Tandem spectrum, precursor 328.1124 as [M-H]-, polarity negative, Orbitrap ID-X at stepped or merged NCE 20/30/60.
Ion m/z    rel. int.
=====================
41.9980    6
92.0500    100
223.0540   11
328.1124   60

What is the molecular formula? C17H19N3O2S. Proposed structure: O=C(NCCc1ccncc1)c1ccc(OC2CCSC2)nc1.
